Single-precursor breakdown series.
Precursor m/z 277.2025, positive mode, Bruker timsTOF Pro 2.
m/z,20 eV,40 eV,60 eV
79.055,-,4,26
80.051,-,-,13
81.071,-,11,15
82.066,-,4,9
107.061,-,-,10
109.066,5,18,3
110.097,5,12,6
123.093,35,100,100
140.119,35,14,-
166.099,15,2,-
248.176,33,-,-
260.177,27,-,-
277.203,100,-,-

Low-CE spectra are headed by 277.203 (C15H25N4O+); high-CE spectra are headed by 123.093 (C7H11N2+).
adduct	[M+H-CH3OH]+
fragments	260.177 C15H22N3O+; 248.176 C14H22N3O+; 166.099 C8H12N3O+; 140.119 C7H14N3+; 123.093 C7H11N2+; 110.097 C7H12N+; 109.066 C7H9O+; 107.061 C6H7N2+
formula	C16H28N4O2
smiles	CC(C)(C)C(O)CN1CCN(Cc2nnc(C3CC3)o2)CC1
